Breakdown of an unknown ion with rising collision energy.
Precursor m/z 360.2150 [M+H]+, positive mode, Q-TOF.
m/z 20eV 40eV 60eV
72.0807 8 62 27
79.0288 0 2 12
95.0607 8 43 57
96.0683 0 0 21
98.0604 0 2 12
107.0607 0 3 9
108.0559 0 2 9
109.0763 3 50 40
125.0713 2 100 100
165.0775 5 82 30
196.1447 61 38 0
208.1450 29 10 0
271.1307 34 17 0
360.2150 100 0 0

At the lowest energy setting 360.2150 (C17H26N7O2+) is the base peak; at the highest, 125.0713 (C6H9N2O+) is.
- What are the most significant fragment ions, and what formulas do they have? 271.1307 C13H15N6O+, 208.1450 C11H18N3O+, 196.1447 C10H18N3O+, 165.0775 C7H9N4O+, 125.0713 C6H9N2O+, 109.0763 C6H9N2+, 98.0604 C5H8NO+, 96.0683 C5H8N2+
- Predicted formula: C17H25N7O2
- Give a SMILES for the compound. CCN1CCOC(CNc2ccc(C(=O)NC)nn2)C1c1cnn(C)c1
